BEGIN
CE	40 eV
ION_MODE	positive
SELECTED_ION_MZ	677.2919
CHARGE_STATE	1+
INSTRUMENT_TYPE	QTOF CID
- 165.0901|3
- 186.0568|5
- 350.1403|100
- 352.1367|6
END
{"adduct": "[2M+Na]+", "neutral_mass": "327.1504", "formula": "C16H25NO4S", "smiles": "COc1ccc(OC)c(C(C)NS(=O)(=O)CC2CCCC2)c1"}
